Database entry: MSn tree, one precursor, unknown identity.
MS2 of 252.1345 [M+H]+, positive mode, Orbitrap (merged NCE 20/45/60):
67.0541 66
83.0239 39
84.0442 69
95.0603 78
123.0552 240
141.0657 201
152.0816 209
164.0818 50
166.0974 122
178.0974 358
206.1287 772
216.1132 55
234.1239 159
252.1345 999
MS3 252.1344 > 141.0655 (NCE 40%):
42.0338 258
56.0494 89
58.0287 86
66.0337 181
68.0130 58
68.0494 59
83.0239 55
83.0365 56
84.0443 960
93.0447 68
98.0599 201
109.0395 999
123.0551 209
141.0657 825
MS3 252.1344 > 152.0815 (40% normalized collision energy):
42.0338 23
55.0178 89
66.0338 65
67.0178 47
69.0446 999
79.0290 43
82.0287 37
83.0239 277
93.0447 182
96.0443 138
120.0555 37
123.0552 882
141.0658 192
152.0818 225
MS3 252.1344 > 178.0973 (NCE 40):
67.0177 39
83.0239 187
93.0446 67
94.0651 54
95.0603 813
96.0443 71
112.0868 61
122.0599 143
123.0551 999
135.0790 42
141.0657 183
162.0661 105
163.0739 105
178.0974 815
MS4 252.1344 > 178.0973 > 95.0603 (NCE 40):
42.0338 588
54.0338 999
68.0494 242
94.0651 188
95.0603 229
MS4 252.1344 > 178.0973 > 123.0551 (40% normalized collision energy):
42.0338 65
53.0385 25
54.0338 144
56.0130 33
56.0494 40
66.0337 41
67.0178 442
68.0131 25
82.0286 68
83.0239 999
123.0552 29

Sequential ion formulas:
C12H18N3O3+ -(C5H8O2)-> C7H10N3O+
C12H18N3O3+ -(C3H6O2)-> C9H12N3O+ -(C4H5NO)-> C5H7N2+
C12H18N3O3+ -(C3H6O2)-> C9H12N3O+ -(C3H5N)-> C6H7N2O+
formula: C12H17N3O3
smiles: COc1cc(C)nc(N2CCCC(C(=O)O)C2)n1
